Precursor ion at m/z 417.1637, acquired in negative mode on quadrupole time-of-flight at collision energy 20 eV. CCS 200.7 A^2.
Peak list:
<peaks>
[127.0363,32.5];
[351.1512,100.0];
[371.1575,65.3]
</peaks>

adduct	[M+HCOO]-
formula	C21H22F2N2O2
precursor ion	C22H23F2N2O4-
fragments	371.1575 C21H21F2N2O2-, 351.1512 C21H20FN2O2-, 127.0363 C7H5F2-
neutral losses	CH2O2 (formic acid from the adduct) to 371.1575
smiles	O=C(Cc1cccc(F)c1F)NC1CCN(C(=O)CCc2ccccc2)C1
